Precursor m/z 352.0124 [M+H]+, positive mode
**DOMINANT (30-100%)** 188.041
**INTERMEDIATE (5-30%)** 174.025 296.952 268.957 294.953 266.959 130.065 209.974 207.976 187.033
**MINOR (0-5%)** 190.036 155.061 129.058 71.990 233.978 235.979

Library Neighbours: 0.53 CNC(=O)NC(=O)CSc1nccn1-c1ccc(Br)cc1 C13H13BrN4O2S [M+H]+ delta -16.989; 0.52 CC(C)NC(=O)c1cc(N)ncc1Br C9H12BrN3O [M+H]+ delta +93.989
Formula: C14H14BrN3OS
Smiles: O=C(CSc1nccn1-c1ccc(Br)cc1)NC1CC1
Instrument: Bruker timsTOF Pro 2
Collision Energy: 40 eV
Ccs: 175.2
